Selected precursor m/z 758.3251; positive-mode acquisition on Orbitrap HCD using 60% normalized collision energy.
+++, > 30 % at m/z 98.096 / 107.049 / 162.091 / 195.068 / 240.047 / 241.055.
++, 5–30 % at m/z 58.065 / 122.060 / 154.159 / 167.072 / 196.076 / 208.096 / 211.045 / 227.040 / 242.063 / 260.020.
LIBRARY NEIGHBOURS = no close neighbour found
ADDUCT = [M+NH4]+
FORMULA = C37H48N4O8S2
CLASS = Amino acids, peptides, and analogues
NAME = Odevixibat
SMILES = N1C(CCCC)(CCCC)CN(c2ccccc2)c2cc(SC)c(OCC(=O)NC(C(=O)NC(CC)C(=O)O)c3ccc(O)cc3)cc2S1(=O)=O
